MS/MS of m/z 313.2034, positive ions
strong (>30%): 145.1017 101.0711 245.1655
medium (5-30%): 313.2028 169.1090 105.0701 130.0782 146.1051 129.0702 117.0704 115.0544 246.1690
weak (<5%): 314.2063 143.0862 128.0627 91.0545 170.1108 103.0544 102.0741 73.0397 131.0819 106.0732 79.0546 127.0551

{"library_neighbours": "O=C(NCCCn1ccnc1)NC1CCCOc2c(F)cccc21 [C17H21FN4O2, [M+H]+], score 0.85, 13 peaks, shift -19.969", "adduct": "[M+H]+", "neutral_mass": "312.1950", "formula": "C18H24N4O", "fragments": "245.1655 C15H21N2O+; 169.1090 C7H13N4O+; 145.1017 C11H13+; 105.0701 C8H9+; 101.0711 C4H9N2O+", "diagnostic_ions": "91.0545 = benzyl/tropylium", "groups": "urea; benzene ring; imidazole", "smiles": "Cc1ccc2c(c1)C(NC(=O)NCCCn1ccnc1)C(C)C2", "name": "3-(2,6-dimethyl-2,3-dihydro-1H-inden-1-yl)-1-[3-(1H-imidazol-1-yl)propyl]urea", "instrument": "Bruker timsTOF Pro 2", "collision_energy": "20/40/60 eV combined", "ccs": "175.7"}
